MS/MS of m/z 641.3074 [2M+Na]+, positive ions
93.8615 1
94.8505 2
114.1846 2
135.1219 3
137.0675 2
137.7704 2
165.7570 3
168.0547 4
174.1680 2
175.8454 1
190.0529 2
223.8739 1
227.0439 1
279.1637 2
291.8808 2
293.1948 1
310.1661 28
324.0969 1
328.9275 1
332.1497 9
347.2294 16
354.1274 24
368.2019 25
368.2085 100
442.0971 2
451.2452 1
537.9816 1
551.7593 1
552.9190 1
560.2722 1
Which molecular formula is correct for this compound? C17H19N5O
Structure, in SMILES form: CC(C1CC1)N(CCC#N)C(=O)c1ccc(-n2ccnn2)cc1
MS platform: Bruker timsTOF Pro 2
Collision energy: 60 eV
CCS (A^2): 250.8
